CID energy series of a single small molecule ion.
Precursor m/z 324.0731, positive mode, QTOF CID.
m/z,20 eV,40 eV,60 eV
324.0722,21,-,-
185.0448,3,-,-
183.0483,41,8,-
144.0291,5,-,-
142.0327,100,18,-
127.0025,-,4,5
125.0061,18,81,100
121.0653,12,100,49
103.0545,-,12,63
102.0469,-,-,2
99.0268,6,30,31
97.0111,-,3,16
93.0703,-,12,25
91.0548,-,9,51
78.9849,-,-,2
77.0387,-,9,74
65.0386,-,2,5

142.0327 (C6H8NOS+) rules the low-energy spectrum, and 125.0061 (C6H5OS+) rules the high-energy one.
- Determine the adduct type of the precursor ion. [M+H]+
- Main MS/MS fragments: 183.0483 C9H11O2S+, 142.0327 C6H8NOS+, 125.0061 C6H5OS+, 103.0545 C8H7+, 99.0268 C5H7S+, 97.0111 C5H5S+, 91.0548 C7H7+, 77.0387 C6H5+
- Best-fit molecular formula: C15H17NO3S2
- What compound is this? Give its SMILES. c1(C(C)NC(=O)c2ccc(C)s2)ccc(S(C)(=O)=O)cc1
